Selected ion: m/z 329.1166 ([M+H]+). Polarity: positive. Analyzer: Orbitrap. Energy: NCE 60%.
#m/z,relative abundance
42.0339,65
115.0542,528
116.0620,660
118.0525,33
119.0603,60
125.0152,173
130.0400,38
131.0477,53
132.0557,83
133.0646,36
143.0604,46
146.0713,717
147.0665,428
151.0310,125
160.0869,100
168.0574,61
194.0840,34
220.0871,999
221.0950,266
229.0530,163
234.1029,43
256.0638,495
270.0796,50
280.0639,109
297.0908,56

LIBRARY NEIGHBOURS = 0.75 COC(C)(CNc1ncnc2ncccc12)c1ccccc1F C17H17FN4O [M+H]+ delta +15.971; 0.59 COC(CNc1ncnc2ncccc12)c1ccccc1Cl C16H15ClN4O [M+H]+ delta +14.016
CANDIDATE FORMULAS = C9H19Cl2FN8 (-0.2 ppm), C17H17ClN4O (+0.7 ppm), C17H25ClS2 (+2.1 ppm); 35 CHNOPSFCl formulas within 5 ppm
FORMULA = C17H17ClN4O
FRAGMENTS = 151.0310 C9H8Cl+, 147.0665 C7H7N4+, 125.0152 C7H6Cl+, 116.0620 C9H8+, 115.0542 C9H7+
GROUPS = methoxy, benzene ring, pyridine, pyrimidine, aryl chloride
SMILES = COC(C)(CNc1ncnc2cnccc12)c1cccc(Cl)c1
